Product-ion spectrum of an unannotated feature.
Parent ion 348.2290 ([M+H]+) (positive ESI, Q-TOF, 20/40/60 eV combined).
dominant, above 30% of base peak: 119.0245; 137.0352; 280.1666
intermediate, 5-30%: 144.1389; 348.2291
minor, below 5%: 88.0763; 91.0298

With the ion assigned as [M+H]+, the free molecule has mass 348.2290 - 1.0073 = 347.2217.
19 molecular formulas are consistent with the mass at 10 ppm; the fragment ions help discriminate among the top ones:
C19H29N3O3 +2.4 ppm, 100%
C14H30ClN7O +4.9 ppm, 85%
C13H30N7O2P +5.4 ppm, 42%
Top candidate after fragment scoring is C19H29N3O3 at +2.4 ppm with RDBE 7.
Can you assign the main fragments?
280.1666 C14H22N3O3+, loss of C5H8
144.1389 C8H18NO+, loss of C11H12N2O2
137.0352 C6H5N2O2+, loss of C13H25NO
119.0245 C6H3N2O+, loss of C13H27NO2
91.0298 C5H3N2+, loss of C14H27NO3
Substructure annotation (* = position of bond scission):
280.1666 *Oc1ccc(NC(=O)N2CCCOC(C(C)C)C2)cn1
144.1389 *N1CCCOC(C(C)C)C1
137.0352 *Oc1ccc(NC(*)=O)cn1
119.0245 *C(=O)Nc1ccc(*)nc1
The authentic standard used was N-[6-(cyclopentyloxy)pyridin-3-yl]-2-(propan-2-yl)-1,4-oxazepane-4-carboxamide, C19H29N3O3, SMILES CC(C)C1CN(C(=O)Nc2ccc(OC3CCCC3)nc2)CCCO1.
